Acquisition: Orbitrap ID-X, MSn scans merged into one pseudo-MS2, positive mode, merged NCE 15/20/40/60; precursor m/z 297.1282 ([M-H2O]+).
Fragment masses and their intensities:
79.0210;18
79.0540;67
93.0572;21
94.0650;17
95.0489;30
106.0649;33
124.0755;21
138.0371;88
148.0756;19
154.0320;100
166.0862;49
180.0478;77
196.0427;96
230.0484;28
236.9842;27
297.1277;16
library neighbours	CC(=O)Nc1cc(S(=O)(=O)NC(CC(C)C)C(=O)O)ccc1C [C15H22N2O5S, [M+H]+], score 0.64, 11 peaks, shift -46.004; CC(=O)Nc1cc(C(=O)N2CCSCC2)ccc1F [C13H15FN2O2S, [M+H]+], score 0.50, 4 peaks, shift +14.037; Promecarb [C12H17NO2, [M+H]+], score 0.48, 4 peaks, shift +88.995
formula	C16H23ClFNO2
precursor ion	C16H21ClFNO+
groups	alcohol; secondary amine; benzene ring; aryl fluoride; aryl chloride
smiles	c1cc(C(O)CNC(CO)C2CCCCC2)c(Cl)cc1F
